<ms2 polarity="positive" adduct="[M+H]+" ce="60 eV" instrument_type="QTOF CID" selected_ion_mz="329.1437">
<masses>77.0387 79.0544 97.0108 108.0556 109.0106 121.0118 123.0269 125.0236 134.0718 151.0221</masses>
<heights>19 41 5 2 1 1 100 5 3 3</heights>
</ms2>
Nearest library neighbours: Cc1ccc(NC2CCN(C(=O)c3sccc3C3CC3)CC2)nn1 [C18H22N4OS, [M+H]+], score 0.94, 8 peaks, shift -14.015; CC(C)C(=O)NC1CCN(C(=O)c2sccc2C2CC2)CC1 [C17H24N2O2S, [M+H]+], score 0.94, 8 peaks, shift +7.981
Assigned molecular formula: C17H20N4OS
Interpreted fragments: 123.0269 C7H7S+; 97.0108 C5H5S+
Degree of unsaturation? 10
Please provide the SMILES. C1CN(C(=O)c2sccc2C2CC2)CCCN1c1cccnn1
